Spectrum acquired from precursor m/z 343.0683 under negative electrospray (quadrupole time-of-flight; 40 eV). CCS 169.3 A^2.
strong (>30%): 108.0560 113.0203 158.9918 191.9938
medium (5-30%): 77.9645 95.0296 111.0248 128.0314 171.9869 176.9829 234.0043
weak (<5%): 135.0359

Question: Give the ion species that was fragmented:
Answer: [M-H]-
Question: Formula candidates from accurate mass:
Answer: C13H14F2N4O3S (+0.3 ppm), C8H17F5N4OS2 (-2.4 ppm), C11H18ClFN2O7 (-9.0 ppm); 108 CHNOPSFCl formulas within 10 ppm
Question: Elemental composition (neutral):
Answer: C13H14F2N4O3S
Question: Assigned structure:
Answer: O=S(=O)(NCC1CCC(c2ncn[nH]2)O1)c1cccc(F)c1F
